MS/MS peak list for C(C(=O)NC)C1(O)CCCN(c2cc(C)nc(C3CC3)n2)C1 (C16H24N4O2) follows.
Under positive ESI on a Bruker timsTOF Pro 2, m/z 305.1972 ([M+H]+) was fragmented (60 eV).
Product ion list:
strong (>30%): 124.0761 [C7H10NO+] 133.0764 [C8H9N2+] 162.1034 [C9H12N3+] 176.1186 [C10H14N3+] 232.1449 [C13H18N3O+]
medium (5-30%): 68.0493 [C4H6N+] 96.0811 [C6H10N+] 135.0913 [C8H11N2+] 149.1084 150.1038 [C8H12N3+] 204.1140 [C11H14N3O+] 204.1488 [C12H18N3+]
